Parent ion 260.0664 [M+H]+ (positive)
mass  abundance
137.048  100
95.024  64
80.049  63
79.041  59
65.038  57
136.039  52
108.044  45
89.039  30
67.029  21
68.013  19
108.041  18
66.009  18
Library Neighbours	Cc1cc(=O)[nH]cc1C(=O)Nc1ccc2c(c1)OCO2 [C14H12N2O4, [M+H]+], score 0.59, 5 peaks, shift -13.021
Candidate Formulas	C10H11F2N3OS (+0.1 ppm), C12H9N3O4 (-0.7 ppm), C8H13F3NO3P (+2.4 ppm), C6H14ClN3O6 (+7.8 ppm), C8H5N9O2 (+9.7 ppm); 26 CHNOPSFCl formulas within 10 ppm
Formula	C12H9N3O4
Precursor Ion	C12H10N3O4+
Fragments	137.048 C7H7NO2+; 95.024 C4H3N2O+; 80.049 C5H6N+
Smiles	O=C(Nc1ccc2c(c1)OCO2)c1ccc(=O)[nH]n1
Instrument	Bruker timsTOF Pro 2
Collision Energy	60 eV
Ccs	157.0
